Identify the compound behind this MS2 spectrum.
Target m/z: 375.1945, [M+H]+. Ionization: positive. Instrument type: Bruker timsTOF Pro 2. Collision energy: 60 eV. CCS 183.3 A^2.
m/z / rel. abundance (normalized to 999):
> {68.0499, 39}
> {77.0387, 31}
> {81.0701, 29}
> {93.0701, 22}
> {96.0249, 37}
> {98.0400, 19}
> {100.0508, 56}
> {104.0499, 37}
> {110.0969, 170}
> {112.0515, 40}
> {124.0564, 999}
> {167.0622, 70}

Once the [M+H]+ adduct is accounted for, M = 375.1945 - 1.0073 = 374.1872 Da.
Mass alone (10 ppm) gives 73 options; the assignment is C18H23FN6O2, error +1.5 ppm, RDBE 10.
With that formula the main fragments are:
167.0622 C8H8FN2O+, loss of C10H16N4O
124.0564 C7H7FN+, loss of C11H17N5O2
110.0969 C7H12N+, loss of C11H12FN5O2
104.0499 C7H6N+, loss of C11H18FN5O2
100.0508 C3H6N3O+, loss of C15H18FN3O
96.0249 C5H3FN+, loss of C13H21N5O2
77.0387 C6H5+, loss of C12H19FN6O2
ID: Cn1c(C2C(C3CC3)CCN2C(=O)NCCc2ncccc2F)n[nH]c1=O  FORMULA: C18H23FN6O2
